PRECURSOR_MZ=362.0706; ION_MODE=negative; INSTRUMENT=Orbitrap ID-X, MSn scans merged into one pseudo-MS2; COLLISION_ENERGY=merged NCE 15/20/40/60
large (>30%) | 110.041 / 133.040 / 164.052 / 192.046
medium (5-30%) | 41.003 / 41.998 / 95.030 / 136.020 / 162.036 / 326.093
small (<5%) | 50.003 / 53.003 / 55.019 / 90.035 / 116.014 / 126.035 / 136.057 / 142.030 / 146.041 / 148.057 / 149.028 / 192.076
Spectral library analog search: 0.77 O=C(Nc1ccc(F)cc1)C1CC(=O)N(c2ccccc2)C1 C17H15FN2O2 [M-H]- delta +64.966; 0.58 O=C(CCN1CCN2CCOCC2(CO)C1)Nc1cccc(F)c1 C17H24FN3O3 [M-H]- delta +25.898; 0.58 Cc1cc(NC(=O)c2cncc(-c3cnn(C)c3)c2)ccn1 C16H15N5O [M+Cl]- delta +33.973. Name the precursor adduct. [M+Cl]-. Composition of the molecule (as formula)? C17H14FN3O3. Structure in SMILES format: O=C(CCC(=O)Nc1noc2ccccc12)Nc1ccc(F)cc1.
